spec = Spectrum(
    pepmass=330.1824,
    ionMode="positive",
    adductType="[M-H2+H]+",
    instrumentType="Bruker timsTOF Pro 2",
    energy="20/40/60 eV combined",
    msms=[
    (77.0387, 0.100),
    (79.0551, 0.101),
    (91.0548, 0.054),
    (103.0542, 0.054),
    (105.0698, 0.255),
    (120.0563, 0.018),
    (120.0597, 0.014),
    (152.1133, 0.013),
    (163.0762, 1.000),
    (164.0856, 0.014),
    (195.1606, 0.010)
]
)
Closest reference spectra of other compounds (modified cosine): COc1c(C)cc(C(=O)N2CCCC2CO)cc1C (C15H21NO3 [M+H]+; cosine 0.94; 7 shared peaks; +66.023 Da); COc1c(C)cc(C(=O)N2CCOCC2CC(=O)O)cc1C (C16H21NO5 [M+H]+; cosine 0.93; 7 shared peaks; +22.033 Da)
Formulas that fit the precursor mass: C15H26FN3O4 (+0.1 ppm), C18H25N3O3 (+3.6 ppm), C15H29N3O3S (-6.6 ppm); 24 CHNOPSFCl formulas within 10 ppm
Which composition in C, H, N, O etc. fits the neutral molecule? C18H25N3O3
Major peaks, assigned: 163.0762 C10H11O2+, 105.0698 C8H9+, 103.0542 C8H7+, 91.0548 C7H7+, 79.0551 C6H7+, 77.0387 C6H5+
Which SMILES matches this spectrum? C1CN(C(=O)c2cc(C)c(OC)c(C)c2)CCC1N1CCNC1=O
